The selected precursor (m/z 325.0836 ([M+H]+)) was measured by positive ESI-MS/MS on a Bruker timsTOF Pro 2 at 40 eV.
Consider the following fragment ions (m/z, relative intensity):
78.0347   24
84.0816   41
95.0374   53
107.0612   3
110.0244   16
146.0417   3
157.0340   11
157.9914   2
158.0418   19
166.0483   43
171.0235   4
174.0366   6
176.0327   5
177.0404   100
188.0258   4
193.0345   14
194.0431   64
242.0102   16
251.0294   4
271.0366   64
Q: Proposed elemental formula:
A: C12H15F3N2O3S
Q: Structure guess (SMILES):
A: CN(C1CCC1)S(=O)(=O)c1ccc(OCC(F)(F)F)nc1
